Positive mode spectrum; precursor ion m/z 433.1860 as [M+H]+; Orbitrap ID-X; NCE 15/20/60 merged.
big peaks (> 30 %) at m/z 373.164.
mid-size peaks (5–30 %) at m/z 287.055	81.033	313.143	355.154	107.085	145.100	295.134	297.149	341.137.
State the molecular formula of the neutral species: C23H28O8. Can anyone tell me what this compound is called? Salvinorin A. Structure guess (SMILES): COC(=O)C1CC(OC(C)=O)C(=O)C2C1(C)CCC1C(=O)OC(c3ccoc3)CC12C.
